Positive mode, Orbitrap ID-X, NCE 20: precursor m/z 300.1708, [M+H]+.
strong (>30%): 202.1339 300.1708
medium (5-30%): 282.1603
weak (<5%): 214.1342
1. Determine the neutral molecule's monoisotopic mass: 299.1634
2. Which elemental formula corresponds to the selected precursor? C17H22N3O2+
3. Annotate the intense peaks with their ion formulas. 282.1603 C17H20N3O+, 202.1339 C12H16N3+
4. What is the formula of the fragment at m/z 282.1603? C17H20N3O+
5. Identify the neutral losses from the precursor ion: H2O (water) to 282.1603
6. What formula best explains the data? C17H21N3O2
7. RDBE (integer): 9
8. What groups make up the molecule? amide, benzene ring, pyrazole
9. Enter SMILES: Cc1cc(C)c(-c2cc(NC(=O)C3CCOC3)n[nH]2)cc1C
